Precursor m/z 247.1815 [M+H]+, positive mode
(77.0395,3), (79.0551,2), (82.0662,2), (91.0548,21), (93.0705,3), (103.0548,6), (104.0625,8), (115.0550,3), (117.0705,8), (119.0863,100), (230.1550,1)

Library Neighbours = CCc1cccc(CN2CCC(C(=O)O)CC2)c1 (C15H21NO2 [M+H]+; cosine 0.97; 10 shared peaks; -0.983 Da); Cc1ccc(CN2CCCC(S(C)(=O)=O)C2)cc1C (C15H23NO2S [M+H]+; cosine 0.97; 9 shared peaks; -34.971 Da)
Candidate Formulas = C12H23FN2O2 (-0.5 ppm), C13H27O2P (-2.6 ppm), C14H27ClO (-3.3 ppm), C15H22N2O (+4.1 ppm); 5 CHNOPSFCl formulas within 10 ppm
Formula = C15H22N2O
Precursor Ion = C15H23N2O+
Fragments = 119.0863 C9H11+, 117.0705 C9H9+, 104.0625 C8H8+, 103.0548 C8H7+, 91.0548 C7H7+
Diagnostic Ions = 91.0548 = benzyl/tropylium; 77.0395 = phenyl
Smiles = CCc1cccc(CN2CC(C)C(C(N)=O)C2)c1
Instrument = Bruker timsTOF Pro 2
Collision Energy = 40 eV
